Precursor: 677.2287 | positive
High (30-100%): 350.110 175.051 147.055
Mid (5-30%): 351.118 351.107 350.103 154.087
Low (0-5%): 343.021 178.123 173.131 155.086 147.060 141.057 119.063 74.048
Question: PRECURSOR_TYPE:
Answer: [2M+Na]+
Question: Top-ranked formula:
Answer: C15H16F3N3O2
Question: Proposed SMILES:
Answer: Cc1ccn(CC(=O)N2CCCC(C(F)(F)F)C2)c(=O)c1C#N
Question: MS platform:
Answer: Bruker timsTOF Pro 2
Question: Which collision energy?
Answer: 60 eV
Question: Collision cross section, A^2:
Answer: 237.2
